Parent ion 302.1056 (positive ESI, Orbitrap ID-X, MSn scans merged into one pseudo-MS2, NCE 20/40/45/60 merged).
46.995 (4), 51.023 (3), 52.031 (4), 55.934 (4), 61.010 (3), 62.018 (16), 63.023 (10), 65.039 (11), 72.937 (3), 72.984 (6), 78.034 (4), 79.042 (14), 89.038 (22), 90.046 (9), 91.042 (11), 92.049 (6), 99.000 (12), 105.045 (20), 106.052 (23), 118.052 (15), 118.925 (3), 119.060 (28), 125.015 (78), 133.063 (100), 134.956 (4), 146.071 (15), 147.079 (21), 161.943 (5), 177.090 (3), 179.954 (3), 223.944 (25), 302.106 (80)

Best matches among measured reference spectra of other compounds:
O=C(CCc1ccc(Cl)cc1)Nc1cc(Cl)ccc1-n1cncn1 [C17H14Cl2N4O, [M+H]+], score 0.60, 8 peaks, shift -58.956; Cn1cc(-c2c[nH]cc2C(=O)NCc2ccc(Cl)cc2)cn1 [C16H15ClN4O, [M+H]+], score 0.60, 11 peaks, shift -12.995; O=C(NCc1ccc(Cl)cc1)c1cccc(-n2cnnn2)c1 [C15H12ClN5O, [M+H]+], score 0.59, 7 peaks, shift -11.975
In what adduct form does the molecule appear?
[M+H]+
Which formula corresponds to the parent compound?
C16H16ClN3O
Tentative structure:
OCCNc1nc2ccccc2n1Cc1cccc(Cl)c1
